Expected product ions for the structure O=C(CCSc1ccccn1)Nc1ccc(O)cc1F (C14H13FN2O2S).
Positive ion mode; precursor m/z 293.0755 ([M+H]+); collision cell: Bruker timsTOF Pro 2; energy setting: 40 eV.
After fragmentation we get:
<p m="78.034" h="12"/>(C5H4N+) <p m="108.045" h="5"/>(C6H6NO+) <p m="111.025" h="2"/>(C6H4FO+) <p m="112.022" h="100"/>(C5H6NS+) <p m="126.035" h="22"/>(C6H5FNO+) <p m="128.051" h="19"/>(C6H7FNO+)
<p m="140.051" h="7"/>(C7H7FNO+) <p m="154.031" h="2"/>(C7H5FNO2+) <p m="154.067" h="3"/>(C8H9FNO+) <p m="164.052" h="8"/>(C9H7FNO+) <p m="182.062" h="38"/>(C9H9FNO2+)
Ion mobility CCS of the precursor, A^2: 163.4
